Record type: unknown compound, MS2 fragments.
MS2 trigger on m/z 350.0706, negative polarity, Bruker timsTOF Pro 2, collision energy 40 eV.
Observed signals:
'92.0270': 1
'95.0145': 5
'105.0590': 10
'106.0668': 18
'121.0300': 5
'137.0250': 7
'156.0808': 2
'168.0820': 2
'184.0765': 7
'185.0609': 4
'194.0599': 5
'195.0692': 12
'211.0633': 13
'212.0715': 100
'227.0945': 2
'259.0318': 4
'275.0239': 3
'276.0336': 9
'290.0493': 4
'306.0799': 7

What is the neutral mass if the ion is [M-H]-? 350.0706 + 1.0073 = 351.0779 Da.
Formula: C16H17NO6S, +0.6 ppm, RDBE 9 (one of 101 candidates at 10 ppm).
Explaining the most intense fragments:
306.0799 C15H16NO4S-, loss of carbon dioxide (CO2)
290.0493 C14H12NO4S-, loss of C2H4O2
276.0336 C13H10NO4S-, loss of C3H6O2 (methyl acetate or propionic acid)
121.0300 C7H5O2-, loss of C9H11NO4S
106.0668 C7H8N-, loss of C9H8O6S
105.0590 C7H7N-, loss of C9H9O6S
Likely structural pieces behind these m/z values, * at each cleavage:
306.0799 *c1cc(C)ccc1NS(=O)(=O)c1cc(OC)ccc1OC
106.0668 *Nc1ccc(C)cc1*
105.0590 *Nc1ccc(C)cc1*
The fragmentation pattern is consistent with COc1ccc(OC)c(S(=O)(=O)Nc2ccc(C)cc2C(=O)O)c1, formula C16H17NO6S.
